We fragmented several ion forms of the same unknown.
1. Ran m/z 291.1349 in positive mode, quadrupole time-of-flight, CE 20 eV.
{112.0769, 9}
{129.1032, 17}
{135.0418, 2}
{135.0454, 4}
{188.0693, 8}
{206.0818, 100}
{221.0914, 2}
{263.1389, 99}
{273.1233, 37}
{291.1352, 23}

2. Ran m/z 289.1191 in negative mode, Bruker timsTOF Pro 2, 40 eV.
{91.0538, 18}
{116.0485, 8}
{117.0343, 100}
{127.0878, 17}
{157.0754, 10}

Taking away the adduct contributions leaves 290.1276 from 291.1349 as [M+H]+; 290.1264 from 289.1191 as [M-H]-.
Question: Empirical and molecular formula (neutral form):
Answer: C15H18N2O4
Question: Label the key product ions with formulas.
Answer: from the [M+H]+ precursor, 273.1233 C15H17N2O3+; 263.1389 C14H19N2O3+; 206.0818 C11H12NO3+; 129.1032 C6H13N2O+; 112.0769 C6H10NO+
Question: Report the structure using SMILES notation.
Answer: CC1(C)C(=O)NCCN1C(=O)Cc1cccc(C(=O)O)c1
